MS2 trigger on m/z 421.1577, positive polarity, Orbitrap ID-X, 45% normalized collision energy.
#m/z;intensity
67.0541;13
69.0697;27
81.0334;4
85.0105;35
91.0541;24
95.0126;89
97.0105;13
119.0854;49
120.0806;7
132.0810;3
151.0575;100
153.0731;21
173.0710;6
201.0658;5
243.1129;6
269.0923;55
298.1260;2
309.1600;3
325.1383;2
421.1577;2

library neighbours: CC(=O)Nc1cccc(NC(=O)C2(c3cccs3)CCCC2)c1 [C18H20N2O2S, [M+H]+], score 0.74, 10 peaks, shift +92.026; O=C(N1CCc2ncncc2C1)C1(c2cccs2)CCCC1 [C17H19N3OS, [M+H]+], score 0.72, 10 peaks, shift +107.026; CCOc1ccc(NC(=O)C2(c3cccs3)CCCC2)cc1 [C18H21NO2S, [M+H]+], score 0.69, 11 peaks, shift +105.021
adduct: [M+H]+
formula: C24H24N2O3S
fragments: 269.0923 C15H13N2O3+, 153.0731 C9H13S+, 151.0575 C9H11S+, 119.0854 C9H11+, 95.0126 C5H3O2+, 91.0541 C7H7+, 85.0105 C4H5S+, 69.0697 C5H9+
groups: amide, benzene ring, furan, thiophene
smiles: O=C(c1ccco1)N1CCc2ccc(NC(=O)C3(c4cccs4)CCCC3)cc2C1
